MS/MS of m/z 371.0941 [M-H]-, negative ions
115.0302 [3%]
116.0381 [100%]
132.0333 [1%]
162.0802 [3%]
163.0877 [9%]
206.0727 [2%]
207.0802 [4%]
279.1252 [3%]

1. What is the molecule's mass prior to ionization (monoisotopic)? 372.1005
2. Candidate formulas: C15H21ClN4O3S (-2.5 ppm), C16H16N6O3S (+2.5 ppm), C14H18FN4O5P (+4.0 ppm), C10H16ClF3N8O2 (-6.2 ppm); 139 CHNOPSFCl formulas within 10 ppm
3. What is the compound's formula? C16H16N6O3S
4. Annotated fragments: 163.0877 C9H11N2O-
5. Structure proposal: CN(C)C(=O)c1ccc(NS(=O)(=O)c2cccc(-n3cnnn3)c2)cc1
6. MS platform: Bruker timsTOF Pro 2
7. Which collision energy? 40 eV
8. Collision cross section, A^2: 188.2
